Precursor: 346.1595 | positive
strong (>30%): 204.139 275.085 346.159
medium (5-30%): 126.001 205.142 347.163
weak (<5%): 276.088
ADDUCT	[M+H]+
CANDIDATE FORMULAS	C18H23N3O2S (+3.3 ppm), C13H24ClN7S (+5.7 ppm), C15H27N3O2S2 (-6.5 ppm), C12H28NO8P (-8.8 ppm); 57 CHNOPSFCl formulas within 10 ppm
FORMULA	C18H23N3O2S
FRAGMENTS	275.085 C14H15N2O2S+; 204.139 C13H18NO+; 126.001 C5H4NOS+
NEUTRAL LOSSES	C4H9N (pyrrolidine) to 275.085
GROUPS	amide, methoxy, tertiary amine, benzene ring, pyrrolidine
SMILES	COc1ccc(C(CN2CCCC2)NC(=O)c2csnc2C)cc1
INSTRUMENT	Bruker timsTOF Pro 2
COLLISION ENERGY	20 eV
CCS	187.3
